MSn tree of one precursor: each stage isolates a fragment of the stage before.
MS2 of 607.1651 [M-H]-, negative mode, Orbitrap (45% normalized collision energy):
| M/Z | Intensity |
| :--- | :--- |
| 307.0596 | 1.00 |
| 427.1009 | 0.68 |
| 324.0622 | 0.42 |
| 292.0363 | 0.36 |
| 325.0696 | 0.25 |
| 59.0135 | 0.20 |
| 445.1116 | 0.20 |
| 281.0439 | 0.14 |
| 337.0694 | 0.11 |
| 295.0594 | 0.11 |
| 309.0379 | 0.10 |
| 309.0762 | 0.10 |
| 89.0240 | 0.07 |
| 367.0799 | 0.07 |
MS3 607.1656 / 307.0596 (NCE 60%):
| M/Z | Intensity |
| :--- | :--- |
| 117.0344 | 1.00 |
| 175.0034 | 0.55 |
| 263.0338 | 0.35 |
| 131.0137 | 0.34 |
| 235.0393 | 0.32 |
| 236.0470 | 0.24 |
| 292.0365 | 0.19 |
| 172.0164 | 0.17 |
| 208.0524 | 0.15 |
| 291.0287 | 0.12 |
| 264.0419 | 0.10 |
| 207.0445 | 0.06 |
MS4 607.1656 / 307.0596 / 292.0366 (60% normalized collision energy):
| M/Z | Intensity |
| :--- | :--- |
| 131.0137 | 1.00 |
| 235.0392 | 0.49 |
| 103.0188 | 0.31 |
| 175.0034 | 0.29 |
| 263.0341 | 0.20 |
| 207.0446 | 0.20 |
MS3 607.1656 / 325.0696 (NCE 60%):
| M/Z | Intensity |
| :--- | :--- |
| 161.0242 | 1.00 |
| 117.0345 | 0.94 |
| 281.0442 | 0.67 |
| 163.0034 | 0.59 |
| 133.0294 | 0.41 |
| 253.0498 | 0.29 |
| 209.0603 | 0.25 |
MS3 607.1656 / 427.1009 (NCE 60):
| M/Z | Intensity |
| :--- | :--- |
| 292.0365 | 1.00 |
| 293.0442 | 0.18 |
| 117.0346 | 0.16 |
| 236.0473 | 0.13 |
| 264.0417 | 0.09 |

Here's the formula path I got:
C28H31O15-, minus C10H20O10 gives C18H11O5-, minus CH3 gives C17H8O5-
C28H31O15-, minus C10H18O9 gives C18H13O6-
C28H31O15-, minus C6H12O6 gives C22H19O9-
Give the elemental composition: C28H32O15. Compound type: Flavonoid glycosides. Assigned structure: COc1cc2oc(-c3ccc(O)cc3)cc(=O)c2c(O)c1C1OC(CO)C(O)C(O)C1OC1OC(CO)C(O)C(O)C1O. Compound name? Spinosin. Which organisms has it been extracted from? Ziziphus jujuba, Ziziphus spina-christi.
